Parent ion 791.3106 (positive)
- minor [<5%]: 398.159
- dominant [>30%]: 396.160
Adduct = [2M+H]+
Formula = C18H25N3O5S
Rdbe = 8
Instrument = Bruker timsTOF Pro 2
Collision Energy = 20 eV
Ccs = 277.8
